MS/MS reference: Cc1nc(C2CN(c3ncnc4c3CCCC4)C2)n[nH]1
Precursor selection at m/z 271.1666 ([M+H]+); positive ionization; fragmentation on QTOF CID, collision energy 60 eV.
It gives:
#ProductMz | relative abundance | Ion
134.0715 | 1000 | C7H8N3+
135.0913 | 437 | C8H11N2+
108.0809 | 343 | 
93.0452 | 265 | C5H5N2+
162.1021 | 217 | C9H12N3+
81.0701 | 188 | 
107.0608 | 183 | C6H7N2+
94.0652 | 147 | 
CCS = 167.8
